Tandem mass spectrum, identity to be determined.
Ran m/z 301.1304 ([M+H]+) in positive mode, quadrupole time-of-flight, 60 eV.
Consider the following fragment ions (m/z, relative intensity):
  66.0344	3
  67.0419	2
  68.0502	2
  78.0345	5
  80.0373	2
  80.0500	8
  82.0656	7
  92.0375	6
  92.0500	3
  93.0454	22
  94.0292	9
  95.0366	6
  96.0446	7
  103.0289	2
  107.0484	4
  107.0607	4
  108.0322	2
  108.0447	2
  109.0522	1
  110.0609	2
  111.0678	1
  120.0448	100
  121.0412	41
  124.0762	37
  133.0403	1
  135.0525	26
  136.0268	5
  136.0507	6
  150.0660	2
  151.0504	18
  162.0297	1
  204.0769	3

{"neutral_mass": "300.1222", "fragments": "124.0762 C7H10NO+, 94.0292 C5H4NO+, 93.0454 C5H5N2+", "formula": "C15H16N4O3", "groups": "methoxy; pyridine", "smiles": "c1(C)cnc(CCCc2nc(-c3ccncc3OC)no2)o1"}
